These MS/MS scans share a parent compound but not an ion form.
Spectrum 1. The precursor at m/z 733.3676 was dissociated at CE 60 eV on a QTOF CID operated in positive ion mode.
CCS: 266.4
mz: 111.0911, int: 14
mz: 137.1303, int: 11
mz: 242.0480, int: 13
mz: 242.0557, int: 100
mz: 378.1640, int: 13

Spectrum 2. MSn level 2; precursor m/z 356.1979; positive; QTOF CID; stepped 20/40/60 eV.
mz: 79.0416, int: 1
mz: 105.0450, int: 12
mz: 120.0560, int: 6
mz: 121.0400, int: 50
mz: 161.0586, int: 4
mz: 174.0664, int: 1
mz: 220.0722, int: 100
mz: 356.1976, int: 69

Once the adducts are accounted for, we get 355.1892 from 733.3676 as [2M+Na]+, 355.1906 from 356.1979 as [M+H]+.
Q: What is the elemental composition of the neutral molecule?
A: C20H25N3O3
Q: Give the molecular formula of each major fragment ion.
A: from the [M+H]+ precursor, 220.0722 C10H10N3O3+; 121.0400 C6H5N2O+; 120.0560 C6H6N3+
Q: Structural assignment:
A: CC1(C)C2CCC1(C)C(OC(=O)CCc1nc(-c3cccnc3)no1)C2
